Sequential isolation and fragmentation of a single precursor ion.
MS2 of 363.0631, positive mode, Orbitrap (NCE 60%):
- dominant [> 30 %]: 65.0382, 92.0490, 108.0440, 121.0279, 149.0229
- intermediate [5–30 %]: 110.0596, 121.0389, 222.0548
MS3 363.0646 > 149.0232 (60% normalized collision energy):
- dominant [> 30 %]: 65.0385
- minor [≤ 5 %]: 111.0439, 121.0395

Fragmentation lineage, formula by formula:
C16H15N2O6S+ -(C8H10N2O3S)-> C8H5O3+
1. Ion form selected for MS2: [M+H]+
2. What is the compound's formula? C16H14N2O6S
3. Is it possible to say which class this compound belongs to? Benzenoids > Benzene and substituted derivatives > Anilides
4. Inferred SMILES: CC(=O)NS(=O)(=O)c1ccc(NC(=O)c2ccccc2C(=O)O)cc1
5. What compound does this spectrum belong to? Phthalylsulfacetamide
